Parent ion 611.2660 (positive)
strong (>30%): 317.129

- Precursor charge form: [2M+Na]+
- What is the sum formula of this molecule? C15H19FN2O3
- MS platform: Bruker timsTOF Pro 2
- Collision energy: 20/40/60 eV combined
- CCS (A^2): 236.4
